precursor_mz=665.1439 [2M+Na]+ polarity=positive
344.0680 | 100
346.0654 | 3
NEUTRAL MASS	321.0783
FORMULA	C14H15N3O4S
INSTRUMENT	Bruker timsTOF Pro 2
COLLISION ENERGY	40 eV
CCS	235.9
